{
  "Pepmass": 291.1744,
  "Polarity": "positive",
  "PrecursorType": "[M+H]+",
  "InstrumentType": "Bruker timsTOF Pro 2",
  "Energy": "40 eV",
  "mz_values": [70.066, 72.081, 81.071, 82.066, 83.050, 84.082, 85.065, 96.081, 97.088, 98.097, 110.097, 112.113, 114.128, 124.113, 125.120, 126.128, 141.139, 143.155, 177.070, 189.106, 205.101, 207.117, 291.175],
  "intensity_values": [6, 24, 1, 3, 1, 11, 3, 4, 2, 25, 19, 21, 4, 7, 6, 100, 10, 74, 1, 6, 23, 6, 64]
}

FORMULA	C13H26N2O3S
SMILES	CCN1CCCC(CNS(=O)(=O)C2CCOC2C)C1
